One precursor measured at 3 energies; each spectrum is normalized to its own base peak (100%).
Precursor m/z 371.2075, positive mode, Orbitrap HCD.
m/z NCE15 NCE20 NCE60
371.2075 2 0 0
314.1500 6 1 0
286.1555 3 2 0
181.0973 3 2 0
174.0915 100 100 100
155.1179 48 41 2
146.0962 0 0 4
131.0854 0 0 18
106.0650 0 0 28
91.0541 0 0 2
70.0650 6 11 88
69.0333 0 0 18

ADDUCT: [M+H]+
FRAGMENTS: 174.0915 C11H12NO+, 155.1179 C8H15N2O+, 131.0854 C10H11+, 106.0650 C7H8N+, 70.0650 C4H8N+, 69.0333 C4H5O+
FORMULA: C20H26N4O3
SMILES: O=C(NC1CC1)C1CCCN1C(=O)NCc1ccc(N2CCCC2=O)cc1
